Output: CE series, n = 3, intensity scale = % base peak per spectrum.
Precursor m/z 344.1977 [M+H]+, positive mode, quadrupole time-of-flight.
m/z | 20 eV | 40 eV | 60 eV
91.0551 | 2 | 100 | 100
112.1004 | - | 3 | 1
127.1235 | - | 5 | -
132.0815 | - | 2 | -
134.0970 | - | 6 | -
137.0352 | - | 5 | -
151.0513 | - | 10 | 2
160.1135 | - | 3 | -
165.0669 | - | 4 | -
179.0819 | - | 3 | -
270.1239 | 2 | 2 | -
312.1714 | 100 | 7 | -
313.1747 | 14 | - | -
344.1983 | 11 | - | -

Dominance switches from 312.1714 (C18H22N3O2+) to 91.0551 (C7H7+) across the collision energy range.
- Which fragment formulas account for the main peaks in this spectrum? 312.1714 C18H22N3O2+; 151.0513 C7H7N2O2+; 91.0551 C7H7+
- Which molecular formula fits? C19H25N3O3
- Which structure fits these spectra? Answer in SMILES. COC(=O)c1cnoc1CN1CCC(C)N(Cc2ccccc2)CC1
